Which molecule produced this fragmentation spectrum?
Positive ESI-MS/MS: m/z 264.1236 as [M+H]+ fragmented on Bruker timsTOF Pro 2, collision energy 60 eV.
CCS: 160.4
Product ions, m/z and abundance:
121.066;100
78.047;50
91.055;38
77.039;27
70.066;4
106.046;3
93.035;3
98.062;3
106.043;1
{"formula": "C14H17NO4", "smiles": "COc1ccc(CC(=O)N2CCC(C(=O)O)C2)cc1", "name": "1-[2-(4-methoxyphenyl)acetyl]pyrrolidine-3-carboxylic acid"}
